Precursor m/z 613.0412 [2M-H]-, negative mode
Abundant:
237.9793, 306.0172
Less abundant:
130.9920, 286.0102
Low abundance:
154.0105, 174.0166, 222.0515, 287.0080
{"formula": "C10H8F3N3O3S", "groups": "phenol, aniline nitrogen, sulfonamide, benzene ring, pyrazole, trifluoromethyl", "smiles": "O=S(=O)(Nc1cc(C(F)(F)F)ccc1O)c1cn[nH]c1", "name": "N-[2-hydroxy-5-(trifluoromethyl)phenyl]-1H-pyrazole-4-sulfonamide", "instrument": "Bruker timsTOF Pro 2", "collision_energy": "40 eV", "ccs": "209.5"}
